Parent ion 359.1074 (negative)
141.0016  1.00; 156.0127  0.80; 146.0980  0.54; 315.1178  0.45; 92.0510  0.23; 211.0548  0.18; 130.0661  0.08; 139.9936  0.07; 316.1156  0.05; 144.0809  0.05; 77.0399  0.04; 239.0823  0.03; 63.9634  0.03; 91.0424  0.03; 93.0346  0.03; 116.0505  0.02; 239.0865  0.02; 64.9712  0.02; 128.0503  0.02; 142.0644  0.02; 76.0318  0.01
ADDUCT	[M-H]-
CANDIDATE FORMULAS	C18H20N2O4S (+0.8 ppm), C15H27ClF2OS2 (-3.7 ppm), C15H22Cl2N4O2 (+7.5 ppm); 107 CHNOPSFCl formulas within 10 ppm
FORMULA	C18H20N2O4S
GROUPS	carboxylic acid; tertiary amine; sulfonamide; benzene ring
SMILES	O=C(O)c1ccc(S(=O)(=O)NCCN2CCc3ccccc3C2)cc1
INSTRUMENT	Bruker timsTOF Pro 2
COLLISION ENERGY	40 eV
CCS	183.4
